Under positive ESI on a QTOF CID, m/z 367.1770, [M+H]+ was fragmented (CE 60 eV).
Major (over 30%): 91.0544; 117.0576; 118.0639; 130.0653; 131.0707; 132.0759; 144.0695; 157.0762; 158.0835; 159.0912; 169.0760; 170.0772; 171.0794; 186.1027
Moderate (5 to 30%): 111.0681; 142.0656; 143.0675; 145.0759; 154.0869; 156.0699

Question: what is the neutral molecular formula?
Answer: C20H22N4O3
Question: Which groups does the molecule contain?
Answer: amide, methoxy, aniline nitrogen, benzene ring, pyrazole
Question: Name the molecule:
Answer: N-(3,5-dimethoxyphenyl)-2-{[2-methyl-5-(1H-pyrazol-1-yl)phenyl]amino}acetamide
Question: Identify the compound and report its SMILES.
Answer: COc1cc(NC(=O)CNc2cc(-n3cccn3)ccc2C)cc(OC)c1
